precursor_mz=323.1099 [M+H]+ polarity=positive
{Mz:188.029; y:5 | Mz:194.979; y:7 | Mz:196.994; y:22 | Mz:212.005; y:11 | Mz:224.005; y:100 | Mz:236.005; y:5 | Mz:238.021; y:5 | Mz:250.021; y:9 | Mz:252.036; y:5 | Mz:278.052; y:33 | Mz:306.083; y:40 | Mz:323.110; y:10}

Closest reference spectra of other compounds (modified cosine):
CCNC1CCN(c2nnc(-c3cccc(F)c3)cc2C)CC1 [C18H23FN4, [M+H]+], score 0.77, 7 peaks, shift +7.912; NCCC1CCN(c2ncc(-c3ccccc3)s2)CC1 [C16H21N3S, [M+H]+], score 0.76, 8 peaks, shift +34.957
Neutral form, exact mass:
322.1019
Formula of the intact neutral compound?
C15H19ClN4S
Proposed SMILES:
CCC1CN(c2ccc(-c3ccc(Cl)s3)nn2)CCC1N
Substance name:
1-[6-(5-chlorothiophen-2-yl)pyridazin-3-yl]-3-ethylpiperidin-4-amine
MS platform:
Bruker timsTOF Pro 2
Collision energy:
40 eV
Collision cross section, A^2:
178.2
